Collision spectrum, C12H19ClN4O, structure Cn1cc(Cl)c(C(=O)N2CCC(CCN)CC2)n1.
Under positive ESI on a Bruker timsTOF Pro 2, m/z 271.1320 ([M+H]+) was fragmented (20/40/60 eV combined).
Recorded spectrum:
strong (>30%): 143.001 [C5H4ClN2O+] 271.133 [C12H20ClN4O+]
medium (5-30%): 112.113 [C7H14N+] 254.106 [C12H17ClN3O+]
weak (<5%): 73.980 80.038 [C4H4N2+] 87.996 172.028 [C6H7ClN3O+]
